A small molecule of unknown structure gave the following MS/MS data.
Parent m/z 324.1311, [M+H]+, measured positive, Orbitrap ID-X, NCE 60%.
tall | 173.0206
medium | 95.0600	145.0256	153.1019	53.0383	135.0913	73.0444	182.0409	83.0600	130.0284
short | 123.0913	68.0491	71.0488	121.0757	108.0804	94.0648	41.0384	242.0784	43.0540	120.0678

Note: [M+H]+ assumed; M = 324.1311 - 1.0073 = 323.1238 Da.
My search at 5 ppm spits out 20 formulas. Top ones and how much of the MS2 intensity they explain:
C16H16F3N3O -2.2 ppm, 100%
C11H22N3O6P -2.5 ppm, 90%
C11H22FN5OS2 -3.6 ppm, 88%
Fragment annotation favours C16H16F3N3O, with a -2.2 ppm error and RDBE of 9.
Assign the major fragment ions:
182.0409 C9H6F2NO+, loss of C7H11FN2
173.0206 C8H4F3O+, loss of C8H13N3
145.0256 C7H4F3+, loss of C9H13N3O
135.0913 C8H11N2+, loss of C8H6F3NO
95.0600 C5H7N2+, loss of C11H10F3NO
83.0600 C4H7N2+, loss of C12H10F3NO
53.0383 C4H5+, loss of C12H12F3N3O
Compound: 4-methyl-1-({1-[2-(trifluoromethyl)benzoyl]azetidin-3-yl}methyl)-1H-pyrazole. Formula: C16H16F3N3O. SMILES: Cc1cnn(CC2CN(C(=O)c3ccccc3C(F)(F)F)C2)c1.
